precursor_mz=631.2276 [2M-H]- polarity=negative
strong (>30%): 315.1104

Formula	C15H16N4O4
Fragments	315.1104 C15H15N4O4-
Instrument	Bruker timsTOF Pro 2
Collision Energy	20 eV
Ccs	250.2
